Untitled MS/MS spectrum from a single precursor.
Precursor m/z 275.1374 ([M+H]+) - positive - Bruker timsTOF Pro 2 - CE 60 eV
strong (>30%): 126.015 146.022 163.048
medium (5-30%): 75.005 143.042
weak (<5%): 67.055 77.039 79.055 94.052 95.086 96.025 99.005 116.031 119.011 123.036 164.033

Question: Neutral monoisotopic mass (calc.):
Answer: 274.1293
Question: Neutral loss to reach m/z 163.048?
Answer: C7H12O
Question: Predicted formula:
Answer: C13H17F3N2O
Question: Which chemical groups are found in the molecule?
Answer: aniline nitrogen, pyridine, trifluoromethyl
Question: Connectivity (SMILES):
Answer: CC(Nc1ccc(C(F)(F)F)cn1)C1CCOCC1
Question: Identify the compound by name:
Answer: N-[1-(oxan-4-yl)ethyl]-5-(trifluoromethyl)pyridin-2-amine
